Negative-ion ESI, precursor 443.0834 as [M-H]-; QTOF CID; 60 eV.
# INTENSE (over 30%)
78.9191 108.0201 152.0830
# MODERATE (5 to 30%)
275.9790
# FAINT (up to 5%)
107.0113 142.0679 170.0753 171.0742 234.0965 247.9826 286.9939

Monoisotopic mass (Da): 444.0909
m/z 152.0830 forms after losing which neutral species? C12H10BrN3O
Which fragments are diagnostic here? 78.9191 = bromide
Empirical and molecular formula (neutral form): C19H21BrN6O2
Enter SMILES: c12nn(CC(=O)Nc3ccnn3Cc3cccc(Br)c3)c(=O)n1CCCCC2
